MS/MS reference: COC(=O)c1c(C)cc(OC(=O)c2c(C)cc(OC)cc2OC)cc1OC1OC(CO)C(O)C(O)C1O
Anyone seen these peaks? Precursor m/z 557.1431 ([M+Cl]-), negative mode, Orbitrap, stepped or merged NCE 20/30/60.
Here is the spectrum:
78.959 = 389 | 247.096 = 999 | 309.096 = 348 | 359.112 = 412
